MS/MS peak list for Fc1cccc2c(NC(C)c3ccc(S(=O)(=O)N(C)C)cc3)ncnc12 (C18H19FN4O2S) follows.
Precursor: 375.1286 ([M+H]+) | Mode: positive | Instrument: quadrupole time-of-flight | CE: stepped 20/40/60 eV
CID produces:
132.0814: 2, 133.0890: 5, 147.0359: 16, 148.1125: 29, 164.0624: 100, 212.0746: 2, 375.1292: 55
